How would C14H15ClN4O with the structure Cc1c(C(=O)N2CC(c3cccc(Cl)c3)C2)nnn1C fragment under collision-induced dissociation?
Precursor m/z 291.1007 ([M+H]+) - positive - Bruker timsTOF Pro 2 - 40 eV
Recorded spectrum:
intermediate [5-30%]: 151.0318 [C9H8Cl+], 109.0768, 98.0606, 97.0766, 96.0450. dominant [30-100%]: 125.0159 [C7H6Cl+], 116.0626 [C9H8+], 115.0550 [C9H7+].
